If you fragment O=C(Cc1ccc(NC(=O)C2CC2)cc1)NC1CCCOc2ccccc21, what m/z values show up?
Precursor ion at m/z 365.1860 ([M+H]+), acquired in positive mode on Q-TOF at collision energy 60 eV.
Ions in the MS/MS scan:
"m/z","Abund (%)"
"147.082","51.8"
"132.058","35.7"
"129.071","7.8"
"119.086","27.2"
"117.071","8.0"
"107.050","66.0"
"106.066","51.6"
"91.055","100.0"
CCS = 196.4
